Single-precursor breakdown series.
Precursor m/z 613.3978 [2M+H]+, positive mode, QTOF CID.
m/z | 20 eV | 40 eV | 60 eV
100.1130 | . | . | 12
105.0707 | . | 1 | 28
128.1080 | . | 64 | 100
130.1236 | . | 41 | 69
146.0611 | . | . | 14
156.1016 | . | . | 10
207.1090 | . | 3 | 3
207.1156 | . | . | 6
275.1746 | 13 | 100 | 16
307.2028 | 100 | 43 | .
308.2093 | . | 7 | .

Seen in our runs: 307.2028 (C17H27N2O3+) tops the low-energy scan, 128.1080 (C7H14NO+) tops the high-energy scan.
1. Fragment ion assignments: 307.2028 C17H27N2O3+; 275.1746 C16H23N2O2+; 156.1016 C8H14NO2+; 146.0611 C9H8NO+; 130.1236 C7H16NO+; 128.1080 C7H14NO+; 105.0707 C8H9+; 100.1130 C6H14N+
2. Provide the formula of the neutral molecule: C17H26N2O3
3. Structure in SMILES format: c1(CNC(=O)N2CCOC(C)(CC)C2)cccc(COC)c1
